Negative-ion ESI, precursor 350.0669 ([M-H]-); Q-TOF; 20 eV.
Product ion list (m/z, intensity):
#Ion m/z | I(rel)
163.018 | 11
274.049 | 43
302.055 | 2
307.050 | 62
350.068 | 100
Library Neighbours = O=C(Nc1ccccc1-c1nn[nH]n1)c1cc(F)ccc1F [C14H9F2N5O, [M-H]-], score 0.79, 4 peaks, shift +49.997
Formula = C15H9F4N5O
Precursor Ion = C15H8F4N5O-
Smiles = O=C(Nc1ccccc1-c1nn[nH]n1)c1cccc(C(F)(F)F)c1F
